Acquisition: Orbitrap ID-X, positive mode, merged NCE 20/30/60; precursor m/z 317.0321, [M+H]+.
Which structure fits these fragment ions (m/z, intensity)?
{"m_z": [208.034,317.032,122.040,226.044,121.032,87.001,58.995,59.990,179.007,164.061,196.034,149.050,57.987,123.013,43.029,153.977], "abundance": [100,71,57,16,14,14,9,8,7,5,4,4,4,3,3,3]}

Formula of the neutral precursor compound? C14H9FN4S2. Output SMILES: Fc1ccc(-c2nnc3n2N=C(c2cccs2)CS3)cc1.
